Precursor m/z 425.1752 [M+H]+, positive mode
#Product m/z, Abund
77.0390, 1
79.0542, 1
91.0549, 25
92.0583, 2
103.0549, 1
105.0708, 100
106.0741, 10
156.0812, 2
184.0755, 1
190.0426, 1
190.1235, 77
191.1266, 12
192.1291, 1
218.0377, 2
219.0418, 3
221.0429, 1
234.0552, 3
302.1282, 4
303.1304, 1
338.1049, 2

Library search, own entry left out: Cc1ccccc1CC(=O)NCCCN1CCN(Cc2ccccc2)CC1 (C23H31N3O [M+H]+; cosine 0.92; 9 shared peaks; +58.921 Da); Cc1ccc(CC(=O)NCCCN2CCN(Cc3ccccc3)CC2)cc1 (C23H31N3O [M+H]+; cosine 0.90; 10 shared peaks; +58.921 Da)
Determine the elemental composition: C23H25ClN4O2
Which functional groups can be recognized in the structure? tertiary amine, benzene ring, morpholine, aryl chloride
Connectivity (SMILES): O1CCN(Cc2ccccc2CNc2cnn(Cc3ccccc3)c(=O)c2Cl)CC1
MS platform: Bruker timsTOF Pro 2
Which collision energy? 40 eV
CCS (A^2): 194.3
